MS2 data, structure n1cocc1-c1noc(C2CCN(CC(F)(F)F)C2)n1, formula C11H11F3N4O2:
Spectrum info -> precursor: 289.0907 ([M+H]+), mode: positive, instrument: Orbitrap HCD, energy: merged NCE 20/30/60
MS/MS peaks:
41.0385 45
69.0333 268
80.0492 26
110.0210 423
110.0348 68
150.0526 103
152.0682 999
162.0526 30
178.0614 78
180.0632 142
198.0738 87
289.0910 370
